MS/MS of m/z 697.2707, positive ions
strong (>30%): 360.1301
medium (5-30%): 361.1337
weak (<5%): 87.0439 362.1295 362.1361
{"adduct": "[2M+Na]+", "formula": "C17H18F3N3O", "rdbe": "9", "instrument": "Bruker timsTOF Pro 2", "collision_energy": "60 eV", "ccs": "254.3"}
